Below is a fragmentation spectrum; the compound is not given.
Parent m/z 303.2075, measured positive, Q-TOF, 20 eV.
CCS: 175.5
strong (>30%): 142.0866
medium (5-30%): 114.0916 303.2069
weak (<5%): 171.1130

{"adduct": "[M+H]+", "formula": "C18H26N2O2", "groups": "amide, benzene ring", "smiles": "CNC(=O)CCCCC(=O)N1CC(C)(C)C1c1ccccc1", "name": "6-(3,3-dimethyl-2-phenylazetidin-1-yl)-N-methyl-6-oxohexanamide"}
